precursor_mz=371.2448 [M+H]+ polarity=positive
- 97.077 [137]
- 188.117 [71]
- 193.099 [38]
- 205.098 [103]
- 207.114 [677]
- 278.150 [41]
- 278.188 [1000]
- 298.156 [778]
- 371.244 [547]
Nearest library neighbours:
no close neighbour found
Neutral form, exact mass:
370.2369
Formulas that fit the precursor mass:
C21H30N4O2 (+1.7 ppm), C20H34O6 (+5.4 ppm), C14H35N4O5P (+8.1 ppm), C21H35FO2S (+9.0 ppm); 36 CHNOPSFCl formulas within 10 ppm
Assigned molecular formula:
C21H30N4O2
double_bond_equivalents:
9
Q: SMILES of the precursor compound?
CCN(CC)Cc1ccc(C(=O)N2CCN(CCc3ccncc3)CC2)o1
MS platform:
Bruker timsTOF Pro 2
Collision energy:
20 eV
CCS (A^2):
181.6
